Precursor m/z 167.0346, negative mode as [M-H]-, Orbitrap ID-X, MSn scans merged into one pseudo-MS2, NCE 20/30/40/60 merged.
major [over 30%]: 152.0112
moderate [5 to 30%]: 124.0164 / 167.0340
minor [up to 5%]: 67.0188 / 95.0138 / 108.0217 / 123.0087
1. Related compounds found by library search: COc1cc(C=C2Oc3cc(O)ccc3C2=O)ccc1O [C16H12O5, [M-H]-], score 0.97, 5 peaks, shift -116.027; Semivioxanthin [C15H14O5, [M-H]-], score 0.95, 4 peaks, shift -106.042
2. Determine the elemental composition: C8H8O4
3. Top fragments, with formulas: 152.0112 C7H4O4-, 124.0164 C6H4O3-
4. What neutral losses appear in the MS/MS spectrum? CH3 (a methyl radical) to 152.0112
5. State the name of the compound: 3,4-Dihydroxy-5-methoxybenzaldehyde
6. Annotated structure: COc1cc(C=O)cc(O)c1O
